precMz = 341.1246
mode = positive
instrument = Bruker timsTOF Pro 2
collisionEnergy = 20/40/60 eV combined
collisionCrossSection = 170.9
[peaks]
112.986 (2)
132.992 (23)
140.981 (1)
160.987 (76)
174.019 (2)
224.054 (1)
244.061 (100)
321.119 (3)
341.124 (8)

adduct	[M+H]+
neutral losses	FH (hydrogen fluoride) to 321.119
formula	C15H18F2N4OS
smiles	Cc1nc(C)n(CC2CCCN2C(=O)c2ccsc2C(F)F)n1
